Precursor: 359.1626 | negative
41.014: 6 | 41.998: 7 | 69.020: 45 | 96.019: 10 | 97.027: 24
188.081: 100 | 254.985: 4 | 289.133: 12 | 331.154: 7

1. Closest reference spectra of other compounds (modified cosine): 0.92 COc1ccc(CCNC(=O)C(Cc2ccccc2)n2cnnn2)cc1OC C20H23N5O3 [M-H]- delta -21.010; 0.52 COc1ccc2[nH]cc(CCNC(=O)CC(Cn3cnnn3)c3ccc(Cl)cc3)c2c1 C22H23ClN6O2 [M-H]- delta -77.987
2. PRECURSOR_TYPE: [M-H]-
3. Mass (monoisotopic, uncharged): 360.1699
4. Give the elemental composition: C20H20N6O
5. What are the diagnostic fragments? 41.998 = cyanate
6. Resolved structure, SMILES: O=C(NCCc1c[nH]c2ccccc12)C(Cn1cnnn1)c1ccccc1
7. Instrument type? Orbitrap ID-X
8. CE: NCE 15/20/60 merged
